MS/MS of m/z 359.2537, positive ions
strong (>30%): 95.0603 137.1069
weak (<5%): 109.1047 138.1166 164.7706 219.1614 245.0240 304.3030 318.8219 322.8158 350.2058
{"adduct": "[M+H]+", "neutral_mass": "358.2481", "formula": "C19H30N6O", "smiles": "Cc1nn(C(C)C)cc1CNCC1CCC(=O)N(C)C1c1cnn(C)c1", "instrument": "Bruker timsTOF Pro 2", "collision_energy": "20/40/60 eV combined", "ccs": "209.5"}
